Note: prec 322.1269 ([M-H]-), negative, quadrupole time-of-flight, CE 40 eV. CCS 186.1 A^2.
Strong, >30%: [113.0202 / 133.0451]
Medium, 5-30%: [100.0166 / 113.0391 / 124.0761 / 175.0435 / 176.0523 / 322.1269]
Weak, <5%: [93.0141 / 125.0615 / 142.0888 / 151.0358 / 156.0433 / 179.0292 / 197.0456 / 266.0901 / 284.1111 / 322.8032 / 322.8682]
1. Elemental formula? C17H19F2NO3
2. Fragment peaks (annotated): 175.0435 C10H6FNO-; 133.0451 C9H6F-; 113.0202 C6H3F2-
3. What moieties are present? carboxylic acid, amide, benzene ring, aryl fluoride
4. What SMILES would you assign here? O=C(O)C1CCC(NC(=O)C2CC2c2cccc(F)c2F)CC1
